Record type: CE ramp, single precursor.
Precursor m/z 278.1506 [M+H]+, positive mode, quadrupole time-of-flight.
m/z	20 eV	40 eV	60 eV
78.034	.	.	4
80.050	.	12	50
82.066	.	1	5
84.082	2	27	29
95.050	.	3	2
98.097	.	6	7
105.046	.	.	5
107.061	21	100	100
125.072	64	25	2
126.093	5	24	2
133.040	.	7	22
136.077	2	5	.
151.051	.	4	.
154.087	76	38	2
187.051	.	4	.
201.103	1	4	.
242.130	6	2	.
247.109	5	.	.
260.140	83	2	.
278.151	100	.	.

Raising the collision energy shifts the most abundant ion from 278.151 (C14H20N3O3+) to 107.061 (C6H7N2+).
FORMULA: C14H19N3O3
SMILES: CN1CCCCC(C(=O)Nc2ncccc2CO)C1=O
